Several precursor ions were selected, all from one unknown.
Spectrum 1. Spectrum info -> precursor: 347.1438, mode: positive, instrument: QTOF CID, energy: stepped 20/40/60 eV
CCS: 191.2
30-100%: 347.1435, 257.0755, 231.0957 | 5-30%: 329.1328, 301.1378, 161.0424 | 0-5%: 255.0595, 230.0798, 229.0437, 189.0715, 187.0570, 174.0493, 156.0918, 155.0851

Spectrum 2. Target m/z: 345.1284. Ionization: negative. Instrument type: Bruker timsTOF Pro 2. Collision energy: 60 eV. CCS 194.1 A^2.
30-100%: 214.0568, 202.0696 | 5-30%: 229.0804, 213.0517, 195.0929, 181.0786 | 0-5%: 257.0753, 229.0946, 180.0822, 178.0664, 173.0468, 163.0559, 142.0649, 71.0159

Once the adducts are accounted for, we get 346.1365 from 347.1438 as [M+H]+, 346.1357 from 345.1284 as [M-H]-.
formula	C18H22N2O3S
fragments	from the [M+H]+ precursor, 329.1328 C18H21N2O2S+, 301.1378 C17H21N2OS+, 257.0755 C14H13N2OS+, 231.0957 C13H15N2S+
smiles	c1cc(-c2nc(NC(=O)C(C)(O)C(C)O)sc2C)cc2c1CCC2
